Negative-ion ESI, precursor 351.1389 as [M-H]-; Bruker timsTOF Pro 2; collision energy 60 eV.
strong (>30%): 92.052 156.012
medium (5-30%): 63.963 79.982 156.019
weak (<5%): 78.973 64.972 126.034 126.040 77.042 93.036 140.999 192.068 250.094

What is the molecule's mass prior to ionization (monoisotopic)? 352.1457
Precursor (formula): C17H23N2O4S-
For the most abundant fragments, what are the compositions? 156.012 C6H6NO2S-; 92.052 C6H6N-; 79.982 H2NO2S-; 78.973 HNO2S-; 63.963 O2S-
Peak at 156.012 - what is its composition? C6H6NO2S-
If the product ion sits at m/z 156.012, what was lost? C11H17NO2
Formula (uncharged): C17H24N2O4S
What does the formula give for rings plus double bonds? 7
Moieties: amide; alcohol; sulfonamide; benzene ring
Which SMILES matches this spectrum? C=CCNC(=O)c1cccc(S(=O)(=O)NC2CCC(CO)CC2)c1
